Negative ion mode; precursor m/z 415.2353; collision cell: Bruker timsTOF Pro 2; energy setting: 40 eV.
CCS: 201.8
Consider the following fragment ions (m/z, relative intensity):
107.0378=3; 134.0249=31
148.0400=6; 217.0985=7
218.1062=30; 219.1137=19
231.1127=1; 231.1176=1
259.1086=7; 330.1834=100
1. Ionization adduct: [M-H]-
2. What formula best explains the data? C22H32N4O4
3. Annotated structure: C(C)(C)NC(=O)N1CCCC(C(=O)Nc2cccc(OCC(=O)N3CCCC3)c2)C1
4. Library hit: N3-{3-[2-oxo-2-(pyrrolidin-1-yl)ethoxy]phenyl}-N1-(propan-2-yl)piperidine-1,3-dicarboxamide
